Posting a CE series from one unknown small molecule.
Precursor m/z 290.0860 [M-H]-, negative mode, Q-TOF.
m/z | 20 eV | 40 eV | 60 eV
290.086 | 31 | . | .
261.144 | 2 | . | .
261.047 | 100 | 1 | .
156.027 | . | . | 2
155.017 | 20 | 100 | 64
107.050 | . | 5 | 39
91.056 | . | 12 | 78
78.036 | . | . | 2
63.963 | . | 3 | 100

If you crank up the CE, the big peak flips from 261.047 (C13H11NO3S-) to 63.963 (O2S-).
Question: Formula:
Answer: C15H17NO3S
Question: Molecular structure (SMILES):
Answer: CCOc1ccc(NS(=O)(=O)c2cccc(C)c2)cc1
